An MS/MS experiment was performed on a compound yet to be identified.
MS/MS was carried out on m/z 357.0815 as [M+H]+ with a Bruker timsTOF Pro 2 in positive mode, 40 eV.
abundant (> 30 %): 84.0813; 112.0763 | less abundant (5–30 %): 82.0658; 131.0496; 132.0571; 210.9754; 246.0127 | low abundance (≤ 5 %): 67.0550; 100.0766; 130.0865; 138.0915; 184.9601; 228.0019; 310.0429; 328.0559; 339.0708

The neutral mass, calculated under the [M+H]+ assumption, is 357.0815 - 1.0073 = 356.0742 Da.
Allowing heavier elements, C15H21BrN2O3 fits at +1.9 ppm (RDBE 6).
Consistent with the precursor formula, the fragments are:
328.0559 C14H19BrNO3+, loss of CH3N
246.0127 C9H13BrNO2+, loss of C6H9NO
210.9754 C9H8BrO+, loss of C6H14N2O2
184.9601 C7H6BrO+, loss of C8H16N2O2
132.0571 C9H8O+, loss of C6H14BrN2O2
131.0496 C9H7O+, loss of C6H15BrN2O2
112.0763 C6H10NO+, loss of C9H12BrNO2
84.0813 C5H10N+, loss of C10H12BrNO3
82.0658 C5H8N+, loss of C10H14BrNO3
Substructure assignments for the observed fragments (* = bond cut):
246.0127 *NCC(O)COc1ccccc1Br
210.9754 *CC(*)COc1ccccc1Br
184.9601 *COc1ccccc1Br
112.0763 *C(=O)C1(C)CCNC1
Correct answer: CC1(C(=O)NCC(O)COc2ccccc2Br)CCNC1 with formula C15H21BrN2O3
